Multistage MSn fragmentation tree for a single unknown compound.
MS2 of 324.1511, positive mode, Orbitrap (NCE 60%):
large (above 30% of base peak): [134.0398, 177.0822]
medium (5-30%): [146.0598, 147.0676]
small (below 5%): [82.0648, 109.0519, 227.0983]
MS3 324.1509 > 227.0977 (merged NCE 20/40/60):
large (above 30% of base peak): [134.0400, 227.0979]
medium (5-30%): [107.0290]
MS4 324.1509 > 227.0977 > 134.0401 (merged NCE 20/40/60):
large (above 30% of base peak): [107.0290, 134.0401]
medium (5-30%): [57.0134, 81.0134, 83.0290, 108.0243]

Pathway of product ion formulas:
C19H19FN3O+ -(C5H7NO)-> C14H12FN2+ -(C6H7N)-> C8H5FN+
- Which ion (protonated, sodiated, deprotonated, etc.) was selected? [M+H]+
- Give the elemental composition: C19H18FN3O
- Write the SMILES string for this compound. N#Cc1ccc(CN2CC3CC(C2)c2cccc(=O)n2C3)c(F)c1
